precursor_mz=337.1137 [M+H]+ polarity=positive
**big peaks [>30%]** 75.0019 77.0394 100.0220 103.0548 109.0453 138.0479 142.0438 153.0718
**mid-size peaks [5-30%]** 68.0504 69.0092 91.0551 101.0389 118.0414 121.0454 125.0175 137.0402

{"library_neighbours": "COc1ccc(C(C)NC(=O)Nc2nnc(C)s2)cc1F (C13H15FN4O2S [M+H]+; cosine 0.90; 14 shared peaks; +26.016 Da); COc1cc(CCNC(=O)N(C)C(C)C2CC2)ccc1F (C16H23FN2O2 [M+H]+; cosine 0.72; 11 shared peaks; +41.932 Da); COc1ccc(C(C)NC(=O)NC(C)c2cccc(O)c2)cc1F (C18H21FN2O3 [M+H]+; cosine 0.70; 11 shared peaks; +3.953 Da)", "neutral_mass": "336.1056", "formula": "C15H17FN4O2S", "fragments": "142.0438 C5H8N3S+, 109.0453 C7H6F+, 103.0548 C8H7+", "smiles": "COc1ccc(C(C)NC(=O)Nc2nnc(C3CC3)s2)cc1F", "instrument": "Bruker timsTOF Pro 2", "collision_energy": "60 eV", "ccs": "181.6"}
